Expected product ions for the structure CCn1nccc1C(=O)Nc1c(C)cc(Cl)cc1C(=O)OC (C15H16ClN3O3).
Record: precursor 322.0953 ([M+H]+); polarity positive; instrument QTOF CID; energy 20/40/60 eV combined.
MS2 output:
-----
95.024	100% "C4H3N2O+"
102.034	4% "C7H4N+"
123.056	46% "C6H7N2O+"
138.011	6% "C7H5ClN+"
168.021	3% "C8H7ClNO+"
194.001	13% "C9H5ClNO2+"
262.038	23% "C12H9ClN3O2+"
290.069	20% "C14H13ClN3O2+"
322.096	31% "C15H17ClN3O3+"
-----
Collision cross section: 177.1
